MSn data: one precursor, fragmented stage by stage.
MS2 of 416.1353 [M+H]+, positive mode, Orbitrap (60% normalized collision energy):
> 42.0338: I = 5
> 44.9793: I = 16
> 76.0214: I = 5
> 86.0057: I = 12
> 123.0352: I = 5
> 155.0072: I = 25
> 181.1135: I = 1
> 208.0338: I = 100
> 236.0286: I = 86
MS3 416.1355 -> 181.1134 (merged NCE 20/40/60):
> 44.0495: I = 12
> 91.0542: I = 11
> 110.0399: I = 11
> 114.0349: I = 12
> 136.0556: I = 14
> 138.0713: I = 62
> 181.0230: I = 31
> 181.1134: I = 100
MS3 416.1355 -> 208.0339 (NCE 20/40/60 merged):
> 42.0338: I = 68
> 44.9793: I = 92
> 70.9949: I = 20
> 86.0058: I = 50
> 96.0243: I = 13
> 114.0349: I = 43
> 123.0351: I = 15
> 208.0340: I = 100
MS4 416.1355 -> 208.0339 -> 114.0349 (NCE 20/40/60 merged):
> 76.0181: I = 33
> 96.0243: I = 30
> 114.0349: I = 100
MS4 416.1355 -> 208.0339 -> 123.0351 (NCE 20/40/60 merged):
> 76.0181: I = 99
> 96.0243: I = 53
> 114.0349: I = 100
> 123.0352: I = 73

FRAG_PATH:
C20H20F2N5OS+ -(C10H6FN3OS)-> C10H14FN2+
C20H20F2N5OS+ -(C11H13FN2O)-> C9H7FN3S+
Identify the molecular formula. C20H19F2N5OS. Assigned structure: Cc1nc(Nc2ccc(F)cn2)sc1C(=O)N1CCN(c2ccc(F)cc2)CC1. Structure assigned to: 5-FLUORO-N-{5-[4-(4-FLUOROPHENYL)PIPERAZINE-1-CARBONYL]-4-METHYL-1,3-THIAZOL-2-YL}PYRIDIN-2-AMINE.
